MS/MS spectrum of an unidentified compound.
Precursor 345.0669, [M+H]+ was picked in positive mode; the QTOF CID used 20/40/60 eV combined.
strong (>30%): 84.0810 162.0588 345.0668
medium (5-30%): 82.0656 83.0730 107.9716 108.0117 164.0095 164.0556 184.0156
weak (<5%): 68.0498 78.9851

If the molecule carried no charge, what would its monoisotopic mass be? 344.0589. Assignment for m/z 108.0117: C2H6NO2S+. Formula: C10H15F3N4O2S2. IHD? 4. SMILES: CN(c1nc(C(F)(F)F)ns1)C1CCN(S(C)(=O)=O)CC1.
